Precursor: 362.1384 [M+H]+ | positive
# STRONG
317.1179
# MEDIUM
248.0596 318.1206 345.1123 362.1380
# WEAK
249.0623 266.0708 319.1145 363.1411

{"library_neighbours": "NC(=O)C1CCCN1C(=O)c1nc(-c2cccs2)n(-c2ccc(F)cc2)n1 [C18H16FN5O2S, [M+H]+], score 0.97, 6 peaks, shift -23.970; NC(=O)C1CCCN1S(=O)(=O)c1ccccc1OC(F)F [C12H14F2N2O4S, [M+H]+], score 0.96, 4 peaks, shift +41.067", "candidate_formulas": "C17H20ClN5O2 (+1.6 ppm), C20H24FNS2 (-6.4 ppm), C13H26Cl2FN3O3 (-6.7 ppm), C12H17F6N5O (-7.2 ppm); 84 CHNOPSFCl formulas within 10 ppm", "formula": "C17H20ClN5O2", "precursor_ion": "C17H21ClN5O2+", "fragments": "345.1123 C17H18ClN4O2+, 317.1179 C16H18ClN4O+, 248.0596 C12H11ClN3O+", "smiles": "CC(C)c1nc(C(=O)N2CCCC2C(N)=O)nn1-c1ccccc1Cl", "instrument": "Bruker timsTOF Pro 2", "collision_energy": "20 eV", "ccs": "183.5"}
